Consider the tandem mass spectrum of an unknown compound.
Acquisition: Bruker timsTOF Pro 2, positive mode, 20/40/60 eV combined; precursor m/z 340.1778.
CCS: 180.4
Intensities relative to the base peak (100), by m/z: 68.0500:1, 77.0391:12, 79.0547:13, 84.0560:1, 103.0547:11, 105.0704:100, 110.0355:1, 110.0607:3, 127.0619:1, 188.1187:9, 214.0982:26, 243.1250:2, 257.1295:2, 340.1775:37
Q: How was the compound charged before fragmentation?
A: [M+H]+
Q: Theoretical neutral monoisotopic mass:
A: 339.1695
Q: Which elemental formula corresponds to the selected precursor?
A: C18H22N5O2+
Q: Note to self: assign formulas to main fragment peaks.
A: 214.0982 C12H12N3O+, 188.1187 C11H14N3+, 105.0704 C8H9+, 103.0547 C8H7+, 79.0547 C6H7+, 77.0391 C6H5+
Q: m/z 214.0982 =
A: C12H12N3O+
Q: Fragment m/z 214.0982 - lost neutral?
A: C6H10N2O
Q: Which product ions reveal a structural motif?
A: 77.0391 = phenyl
Q: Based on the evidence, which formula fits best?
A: C18H21N5O2
Q: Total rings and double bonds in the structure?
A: 11
Q: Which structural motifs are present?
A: urea; benzene ring; pyrazole
Q: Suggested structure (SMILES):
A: Cc1noc(C)c1CNC(=O)Nc1ccnn1CCc1ccccc1
